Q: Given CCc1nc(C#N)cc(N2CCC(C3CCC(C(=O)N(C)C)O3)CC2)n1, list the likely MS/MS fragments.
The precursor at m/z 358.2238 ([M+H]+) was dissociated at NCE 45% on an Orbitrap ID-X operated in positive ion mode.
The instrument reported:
46.065 17 C2H8N+
72.044 25 C3H6NO+
93.070 7 C7H9+
107.086 7 C8H11+
119.086 9 C9H11+
135.092 14
161.082 100 C8H9N4+
175.098 8 C9H11N4+
180.139 7 C11H18NO+
257.176 10 C15H21N4+
285.172 76 C16H21N4O+
358.224 8 C19H28N5O2+
